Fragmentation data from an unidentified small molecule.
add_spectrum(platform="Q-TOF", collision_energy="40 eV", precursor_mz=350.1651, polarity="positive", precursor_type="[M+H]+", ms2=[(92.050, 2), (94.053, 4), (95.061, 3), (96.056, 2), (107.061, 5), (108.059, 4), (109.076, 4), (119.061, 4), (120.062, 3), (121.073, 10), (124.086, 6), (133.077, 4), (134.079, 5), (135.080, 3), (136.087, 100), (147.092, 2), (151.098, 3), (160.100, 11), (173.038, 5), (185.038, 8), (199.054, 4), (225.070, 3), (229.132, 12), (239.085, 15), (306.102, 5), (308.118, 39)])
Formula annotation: C16H23N5O2S
Name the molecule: 5-methanesulfonyl-2-{3-[4-(propan-2-yl)-4H-1,2,4-triazol-3-yl]piperidin-1-yl}pyridine
Output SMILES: CC(C)n1cnnc1C1CCCN(c2ccc(S(C)(=O)=O)cn2)C1
